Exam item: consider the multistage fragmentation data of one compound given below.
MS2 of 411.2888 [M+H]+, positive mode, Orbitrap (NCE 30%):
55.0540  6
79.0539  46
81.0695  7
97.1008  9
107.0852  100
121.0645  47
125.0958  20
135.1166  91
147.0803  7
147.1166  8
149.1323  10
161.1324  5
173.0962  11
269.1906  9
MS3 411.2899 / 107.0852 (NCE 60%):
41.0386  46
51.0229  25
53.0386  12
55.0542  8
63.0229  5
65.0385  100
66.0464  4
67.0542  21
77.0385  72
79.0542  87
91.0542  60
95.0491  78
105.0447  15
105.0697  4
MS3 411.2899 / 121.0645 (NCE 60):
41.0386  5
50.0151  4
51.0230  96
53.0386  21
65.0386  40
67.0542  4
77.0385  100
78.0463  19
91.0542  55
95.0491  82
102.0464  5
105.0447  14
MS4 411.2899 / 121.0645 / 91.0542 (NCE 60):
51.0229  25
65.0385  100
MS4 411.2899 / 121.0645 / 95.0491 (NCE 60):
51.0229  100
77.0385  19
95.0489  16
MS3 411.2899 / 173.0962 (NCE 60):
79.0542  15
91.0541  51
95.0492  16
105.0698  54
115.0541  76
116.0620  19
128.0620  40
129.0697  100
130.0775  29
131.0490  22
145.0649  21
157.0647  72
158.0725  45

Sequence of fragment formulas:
C27H39O3+, minus C19H28O3 gives C8H11+
C27H39O3+, minus C19H30O2 gives C8H9O+, minus CH2O gives C7H7+
C27H39O3+, minus C19H30O2 gives C8H9O+, minus C2H2 gives C6H7O+
C27H39O3+, minus C15H26O2 gives C12H13O+
Formula: C27H38O3
Class: Lipids and lipid-like molecules > Steroids and steroid derivatives > Steroid esters
Name: Boldenone Cypionate
Smiles: CC12C=CC(=O)C=C1CCC1C2CCC2(C)C(OC(=O)CCC3CCCC3)CCC12
